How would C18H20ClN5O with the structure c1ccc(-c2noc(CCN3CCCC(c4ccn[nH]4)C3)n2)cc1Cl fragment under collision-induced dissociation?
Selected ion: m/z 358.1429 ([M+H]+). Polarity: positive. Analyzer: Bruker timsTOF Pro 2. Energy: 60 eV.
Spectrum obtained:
80.0503:57 81.0453:499 82.0656:188 83.0614:41 83.0734:65 93.0575:26 94.0656:150 95.0621:157 106.0652:30 107.0608:117 108.0812:41 119.0607:63 121.0765:999 133.0766:81 135.0923:276 136.0894:105 147.0921:32 148.0875:29 149.0952:92 164.1187:725
Ion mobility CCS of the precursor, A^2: 186.6
